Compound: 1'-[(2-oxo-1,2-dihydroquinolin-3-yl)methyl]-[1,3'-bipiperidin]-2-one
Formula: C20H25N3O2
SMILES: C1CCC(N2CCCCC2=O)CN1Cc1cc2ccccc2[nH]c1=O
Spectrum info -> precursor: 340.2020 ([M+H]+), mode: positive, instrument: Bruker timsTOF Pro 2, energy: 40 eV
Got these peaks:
84.0806|6.3 <C5H10N+>
130.0653|12.0 <C9H8N+>
158.0606|100.0 <C10H8NO+>
183.1497|13.5 <C10H19N2O+>
241.1337|6.6 <C15H17N2O+>
Ion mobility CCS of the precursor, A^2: 181.4
